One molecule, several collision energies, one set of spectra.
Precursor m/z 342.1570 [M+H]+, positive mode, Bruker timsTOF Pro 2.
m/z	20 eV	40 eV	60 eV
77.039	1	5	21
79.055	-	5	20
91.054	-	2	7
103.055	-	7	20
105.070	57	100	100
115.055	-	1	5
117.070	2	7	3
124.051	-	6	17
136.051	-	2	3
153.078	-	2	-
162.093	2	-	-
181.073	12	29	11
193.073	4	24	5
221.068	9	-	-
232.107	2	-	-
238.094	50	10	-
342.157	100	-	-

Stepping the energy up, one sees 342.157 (C17H20N5O3+) lose its lead to 105.070 (C8H9+).
Q: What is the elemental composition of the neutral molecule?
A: C17H19N5O3
Q: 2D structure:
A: CC(NC(=O)Cn1cnc2c1c(=O)n(C)c(=O)n2C)c1ccccc1
